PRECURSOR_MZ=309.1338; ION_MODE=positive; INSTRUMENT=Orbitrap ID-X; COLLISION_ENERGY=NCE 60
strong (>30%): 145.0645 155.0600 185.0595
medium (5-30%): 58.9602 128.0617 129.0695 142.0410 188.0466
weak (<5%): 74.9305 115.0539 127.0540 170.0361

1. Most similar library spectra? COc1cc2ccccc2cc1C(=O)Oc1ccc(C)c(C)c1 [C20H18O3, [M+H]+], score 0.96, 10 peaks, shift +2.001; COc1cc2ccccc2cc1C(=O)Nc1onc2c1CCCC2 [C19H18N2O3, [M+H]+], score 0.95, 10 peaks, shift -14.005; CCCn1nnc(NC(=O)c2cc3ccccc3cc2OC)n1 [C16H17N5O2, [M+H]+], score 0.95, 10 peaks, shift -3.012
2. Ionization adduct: [M+H]+
3. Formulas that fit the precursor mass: C9H17F5N4O2 (-2.1 ppm), C17H16N4O2 (-2.6 ppm), C11H21ClF4N2O (-4.3 ppm); 19 CHNOPSFCl formulas within 5 ppm
4. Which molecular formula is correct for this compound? C17H16N4O2
5. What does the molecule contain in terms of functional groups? amide, methoxy, benzene ring
6. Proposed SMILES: COc1cc2ccccc2cc1C(=O)N1CC(n2nccn2)C1
